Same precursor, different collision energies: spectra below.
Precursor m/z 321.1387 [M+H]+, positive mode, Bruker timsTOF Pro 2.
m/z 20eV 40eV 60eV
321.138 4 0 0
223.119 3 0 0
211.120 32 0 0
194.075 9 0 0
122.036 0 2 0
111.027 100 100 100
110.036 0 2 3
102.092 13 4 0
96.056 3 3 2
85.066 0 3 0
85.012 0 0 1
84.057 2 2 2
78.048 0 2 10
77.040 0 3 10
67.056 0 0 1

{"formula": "C15H20N4O2S", "smiles": "Cc1ccc(Cn2nccc2NC(=O)NCC2CCCO2)s1", "name": "3-{1-[(5-methylthiophen-2-yl)methyl]-1H-pyrazol-5-yl}-1-[(oxolan-2-yl)methyl]urea"}
